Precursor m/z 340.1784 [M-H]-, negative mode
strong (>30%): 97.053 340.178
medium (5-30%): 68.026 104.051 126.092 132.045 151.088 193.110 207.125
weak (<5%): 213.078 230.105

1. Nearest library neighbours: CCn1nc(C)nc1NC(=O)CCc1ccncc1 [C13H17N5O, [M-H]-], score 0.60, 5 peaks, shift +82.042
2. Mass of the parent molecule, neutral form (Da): 341.1852
3. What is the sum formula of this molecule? C18H23N5O2
4. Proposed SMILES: CC(CC(=O)Nc1ncn(CC(=O)NCc2ccccc2)n1)C1CC1
5. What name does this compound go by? N-{1-[(benzylcarbamoyl)methyl]-1H-1,2,4-triazol-3-yl}-3-cyclopropylbutanamide
6. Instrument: Bruker timsTOF Pro 2
7. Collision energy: 20 eV
8. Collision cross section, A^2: 190.5
